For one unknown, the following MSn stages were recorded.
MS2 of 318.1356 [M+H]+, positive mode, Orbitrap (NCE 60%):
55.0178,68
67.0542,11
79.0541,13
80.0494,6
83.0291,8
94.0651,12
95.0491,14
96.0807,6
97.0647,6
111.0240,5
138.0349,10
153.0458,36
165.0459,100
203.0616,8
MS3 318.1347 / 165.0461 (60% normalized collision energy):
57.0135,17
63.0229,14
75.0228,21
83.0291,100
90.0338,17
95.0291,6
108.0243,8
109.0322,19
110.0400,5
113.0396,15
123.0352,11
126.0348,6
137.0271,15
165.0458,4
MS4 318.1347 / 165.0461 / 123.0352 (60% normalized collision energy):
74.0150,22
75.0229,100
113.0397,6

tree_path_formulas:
C15H17FN5O2+, minus C7H11N3O gives C8H6FN2O+, minus C2H2O gives C6H4FN2+
FORMULA: C15H16FN5O2
SMILES: OC1(Cn2ccnn2)CCN(c2nc3c(F)cccc3o2)CC1
